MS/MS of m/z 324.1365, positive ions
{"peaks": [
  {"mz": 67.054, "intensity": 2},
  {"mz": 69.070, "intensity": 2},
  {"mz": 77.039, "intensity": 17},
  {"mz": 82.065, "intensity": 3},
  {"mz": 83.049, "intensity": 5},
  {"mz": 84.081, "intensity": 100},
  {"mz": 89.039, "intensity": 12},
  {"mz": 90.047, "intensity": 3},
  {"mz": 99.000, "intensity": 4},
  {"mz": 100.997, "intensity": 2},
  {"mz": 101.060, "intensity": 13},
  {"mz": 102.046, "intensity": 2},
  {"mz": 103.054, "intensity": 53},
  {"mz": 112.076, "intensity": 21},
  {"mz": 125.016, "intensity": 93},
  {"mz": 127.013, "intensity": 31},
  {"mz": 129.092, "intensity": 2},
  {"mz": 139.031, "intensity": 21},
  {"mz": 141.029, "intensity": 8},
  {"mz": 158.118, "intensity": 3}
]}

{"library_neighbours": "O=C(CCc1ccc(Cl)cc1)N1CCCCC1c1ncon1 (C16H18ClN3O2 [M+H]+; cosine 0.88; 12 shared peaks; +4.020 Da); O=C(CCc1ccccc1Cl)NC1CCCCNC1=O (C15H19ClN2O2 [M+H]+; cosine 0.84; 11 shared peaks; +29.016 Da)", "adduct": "[M+H]+", "formula": "C17H22ClNO3", "diagnostic_ions": "125.016 = chlorobenzyl; 84.081 = tetrahydropyridinium (piperidine type); 77.039 = phenyl", "smiles": "CCOC(=O)C1CCCN(C(=O)CCc2ccc(Cl)cc2)C1", "instrument": "Bruker timsTOF Pro 2", "collision_energy": "60 eV", "ccs": "166.7"}
